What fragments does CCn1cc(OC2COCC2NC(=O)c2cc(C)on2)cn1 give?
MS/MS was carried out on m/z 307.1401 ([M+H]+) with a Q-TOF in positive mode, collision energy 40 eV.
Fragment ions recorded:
**over 30%** 110.024 [C5H4NO2+] 125.071 [C6H9N2O+]
**5 to 30%** 97.040 [C4H5N2O+] 113.071 [C5H9N2O+] 135.056 [C7H7N2O+] 181.098 [C9H13N2O2+] 107.061 [C6H7N2+] 80.050 [C5H6N+] 179.082 [C9H11N2O2+] 153.102 [C8H13N2O+] 163.087 [C9H11N2O+] 108.081
CCS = 169.7
